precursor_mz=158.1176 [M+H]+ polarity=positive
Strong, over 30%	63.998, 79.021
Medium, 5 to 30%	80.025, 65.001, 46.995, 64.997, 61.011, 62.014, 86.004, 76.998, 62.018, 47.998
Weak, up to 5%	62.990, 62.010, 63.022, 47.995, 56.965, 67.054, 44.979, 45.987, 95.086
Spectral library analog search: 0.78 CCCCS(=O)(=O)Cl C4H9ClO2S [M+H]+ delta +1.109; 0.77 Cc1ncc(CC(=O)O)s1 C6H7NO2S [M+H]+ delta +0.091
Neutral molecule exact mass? 157.1103
Anyone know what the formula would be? C8H15NO2
Which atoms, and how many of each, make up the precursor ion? C8H16NO2+
What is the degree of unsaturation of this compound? 2
Which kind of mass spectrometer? Orbitrap ID-X
CE: NCE 60
